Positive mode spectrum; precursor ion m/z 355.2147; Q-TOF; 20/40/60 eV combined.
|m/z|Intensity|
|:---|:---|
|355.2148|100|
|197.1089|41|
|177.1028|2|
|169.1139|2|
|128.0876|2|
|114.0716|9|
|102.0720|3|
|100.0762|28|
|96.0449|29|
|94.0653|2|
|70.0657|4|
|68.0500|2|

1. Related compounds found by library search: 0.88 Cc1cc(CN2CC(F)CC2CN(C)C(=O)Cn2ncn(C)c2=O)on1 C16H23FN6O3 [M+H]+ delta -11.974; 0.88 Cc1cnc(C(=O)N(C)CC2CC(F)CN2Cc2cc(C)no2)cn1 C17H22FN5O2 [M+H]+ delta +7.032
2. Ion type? [M+H]+
3. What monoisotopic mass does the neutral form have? 354.2067
4. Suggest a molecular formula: C17H27FN4O3
5. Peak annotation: 197.1089 C10H14FN2O+, 114.0716 C6H9FN+, 100.0762 C5H10NO+, 96.0449 C5H6NO+, 70.0657 C4H8N+
6. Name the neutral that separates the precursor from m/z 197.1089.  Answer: C7H14N2O2
7. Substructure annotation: amide; tertiary amine; morpholine; pyrrolidine
8. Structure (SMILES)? c1(C)cc(CN2CC(F)CC2CN(C)C(=O)C2CN(C)CCO2)on1
